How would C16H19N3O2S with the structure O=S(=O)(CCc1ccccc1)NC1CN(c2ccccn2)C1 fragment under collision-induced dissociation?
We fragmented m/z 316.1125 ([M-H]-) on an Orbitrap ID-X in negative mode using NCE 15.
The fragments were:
93.0452	16
182.0384	6
212.0488	100
316.1115	8
